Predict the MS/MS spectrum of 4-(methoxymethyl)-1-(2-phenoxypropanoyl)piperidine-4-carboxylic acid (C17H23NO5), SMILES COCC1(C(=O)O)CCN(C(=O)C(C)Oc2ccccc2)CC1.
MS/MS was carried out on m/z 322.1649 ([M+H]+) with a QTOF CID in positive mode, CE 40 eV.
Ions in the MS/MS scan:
strong (>30%): 77.0387 93.0702 96.0811 121.0651 140.0709 200.1285
medium (5-30%): 94.0653 122.0629 128.0474 128.1075 142.0865 156.1025
